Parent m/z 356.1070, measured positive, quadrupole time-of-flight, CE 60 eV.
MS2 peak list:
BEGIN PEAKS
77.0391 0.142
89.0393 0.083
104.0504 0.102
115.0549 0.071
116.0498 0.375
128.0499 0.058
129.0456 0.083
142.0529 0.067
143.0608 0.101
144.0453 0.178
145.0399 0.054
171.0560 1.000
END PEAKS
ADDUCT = [M+H]+
FRAGMENTS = 171.0560 C10H7N2O+; 143.0608 C9H7N2+; 128.0499 C9H6N+; 104.0504 C7H6N+; 77.0391 C6H5+
DIAGNOSTIC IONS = 77.0391 = phenyl
FORMULA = C18H17N3O3S
SMILES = CCS(=O)(=O)c1ccc(NC(=O)c2cnn(-c3ccccc3)c2)cc1
